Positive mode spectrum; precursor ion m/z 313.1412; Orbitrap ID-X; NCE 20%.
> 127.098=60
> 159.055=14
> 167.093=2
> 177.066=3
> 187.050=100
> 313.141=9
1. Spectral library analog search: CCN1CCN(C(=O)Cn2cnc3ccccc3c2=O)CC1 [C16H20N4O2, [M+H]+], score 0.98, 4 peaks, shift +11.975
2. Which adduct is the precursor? [M+H]+
3. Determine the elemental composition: C15H16N6O2
4. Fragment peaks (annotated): 187.050 C10H7N2O2+; 159.055 C9H7N2O+; 127.098 C5H11N4+
5. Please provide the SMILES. CC(C)c1nc(NC(=O)Cn2cnc3ccccc3c2=O)n[nH]1
6. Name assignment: N-(5-isopropyl-1H-1,2,4-triazol-3-yl)-2-(4-oxo-3(4H)-quinazolinyl)acetamide
